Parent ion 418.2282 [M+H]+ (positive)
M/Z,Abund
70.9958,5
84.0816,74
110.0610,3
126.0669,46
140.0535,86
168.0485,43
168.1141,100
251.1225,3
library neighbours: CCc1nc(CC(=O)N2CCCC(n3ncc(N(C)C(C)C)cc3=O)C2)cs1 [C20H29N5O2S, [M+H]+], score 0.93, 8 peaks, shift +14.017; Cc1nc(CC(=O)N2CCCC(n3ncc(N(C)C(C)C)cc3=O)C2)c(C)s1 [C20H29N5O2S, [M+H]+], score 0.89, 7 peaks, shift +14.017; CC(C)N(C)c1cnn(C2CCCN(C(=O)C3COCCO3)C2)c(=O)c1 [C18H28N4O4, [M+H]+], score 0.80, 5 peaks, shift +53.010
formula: C21H31N5O2S
rdbe: 9
smiles: CC(C)c1nc(CC(=O)N2CCCC(n3ncc(N(C)C(C)C)cc3=O)C2)cs1
instrument: Bruker timsTOF Pro 2
collision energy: 60 eV
ccs: 202.8
